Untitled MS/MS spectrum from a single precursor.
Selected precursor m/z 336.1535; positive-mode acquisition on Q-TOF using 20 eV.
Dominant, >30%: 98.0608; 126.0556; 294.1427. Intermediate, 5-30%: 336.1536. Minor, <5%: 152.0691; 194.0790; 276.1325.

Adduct [M+H]+ -> M = 336.1535 - 1.0073 = 335.1462 Da
Entry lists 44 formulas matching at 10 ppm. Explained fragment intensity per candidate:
C14H20F3N3O3 +1.6 ppm, 100%
C12H17N9O3 +2.4 ppm, 100%
C10H22N7O4P -2.6 ppm, 100%
C16H21N3O5 -5.7 ppm, 100%
C11H21N5O7 +6.3 ppm, 100%
Peak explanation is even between C14H20F3N3O3 and C12H17N9O3. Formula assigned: C14H20F3N3O3 (+1.6 ppm, RDBE 5).
Annotated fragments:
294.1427 C12H19F3N3O2+, loss of ketene (C2H2O)
276.1325 C12H17F3N3O+, loss of C2H4O2
152.0691 C6H9F3N+, loss of C8H12N2O3
98.0608 C5H8NO+, loss of C9H13F3N2O2
Name: N-[1-acetyl-6-(trifluoromethyl)piperidin-3-yl]-2-(2-oxopyrrolidin-1-yl)acetamide; Formula: C14H20F3N3O3; SMILES: CC(=O)N1CC(NC(=O)CN2CCCC2=O)CCC1C(F)(F)F
